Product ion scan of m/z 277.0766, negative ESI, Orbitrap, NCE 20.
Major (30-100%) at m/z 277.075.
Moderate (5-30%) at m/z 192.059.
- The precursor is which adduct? [M-H]-
- Neutral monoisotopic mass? 278.0837
- Assigned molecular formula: C12H14N4O2S
- Proposed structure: Cc1cc(C(=O)Nc2nc3c(s2)CN(C)CC3)on1
